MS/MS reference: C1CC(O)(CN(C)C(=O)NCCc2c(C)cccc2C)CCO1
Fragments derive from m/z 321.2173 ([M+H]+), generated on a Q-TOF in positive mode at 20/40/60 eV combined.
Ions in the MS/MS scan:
67.0546[9] 77.0386[6] 79.0545[9] 82.0651[8] 91.0545[5] 94.0657[5] 97.0652[45] 98.0967[6] 105.0699[10] 110.0967[17] 128.1074[96] 131.0857[8] 133.1017[27] 146.1180[19] 303.2073[100] 321.2173[7]
CCS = 174.3
